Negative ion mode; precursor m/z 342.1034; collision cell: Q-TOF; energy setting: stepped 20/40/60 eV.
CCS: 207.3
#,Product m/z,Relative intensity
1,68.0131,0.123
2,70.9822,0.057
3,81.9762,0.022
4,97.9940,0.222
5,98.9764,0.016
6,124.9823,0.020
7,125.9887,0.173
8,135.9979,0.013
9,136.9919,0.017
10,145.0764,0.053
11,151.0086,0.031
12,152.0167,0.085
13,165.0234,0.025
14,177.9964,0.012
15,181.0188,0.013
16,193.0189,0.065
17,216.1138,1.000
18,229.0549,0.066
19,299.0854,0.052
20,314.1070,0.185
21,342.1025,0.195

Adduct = [M-H]-
Neutral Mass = 343.1103
Fragments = 314.1070 C15H16N5OS-, 97.9940 C3H2N2S-, 68.0131 C3H2NO-
Formula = C16H17N5O2S
Groups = amide, aniline nitrogen, benzene ring
Smiles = CCc1ccccc1NC(=O)CN(C)c1nnc(-c2ccon2)s1
Name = N-(2-ethylphenyl)-2-{methyl[5-(1,2-oxazol-3-yl)-1,3,4-thiadiazol-2-yl]amino}acetamide
